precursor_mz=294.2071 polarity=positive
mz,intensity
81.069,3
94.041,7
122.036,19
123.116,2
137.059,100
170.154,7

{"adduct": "[M+H]+", "formula": "C17H27NO3", "fragments": "170.154 C10H20NO+; 137.059 C8H9O2+; 122.036 C7H6O2+; 94.041 C6H6O+", "rdbe": "5", "name": "Nordihydrocapsaicin", "smiles": "COc1cc(CNC(=O)CCCCCC(C)C)ccc1O", "instrument": "Orbitrap ID-X", "collision_energy": "NCE 15/20/60 merged"}
